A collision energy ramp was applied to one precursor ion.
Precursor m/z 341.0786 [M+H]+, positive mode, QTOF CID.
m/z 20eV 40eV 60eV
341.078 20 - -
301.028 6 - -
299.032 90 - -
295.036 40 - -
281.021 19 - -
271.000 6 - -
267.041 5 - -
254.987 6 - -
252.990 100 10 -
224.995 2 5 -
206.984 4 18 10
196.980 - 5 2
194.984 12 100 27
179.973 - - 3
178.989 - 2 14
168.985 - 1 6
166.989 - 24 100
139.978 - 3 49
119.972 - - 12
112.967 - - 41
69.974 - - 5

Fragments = 299.032 C9H10F3N2O4S+, 295.036 C10H10F3N2O3S+, 281.021 C9H8F3N2O3S+, 252.990 C7H4F3N2O3S+, 206.984 C6H2F3N2OS+, 194.984 C5H2F3N2OS+, 178.989 C5H2F3N2S+
Formula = C12H15F3N2O4S
Smiles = CCOC(=O)c1nc(NC(=O)COC(C)C)sc1C(F)(F)F
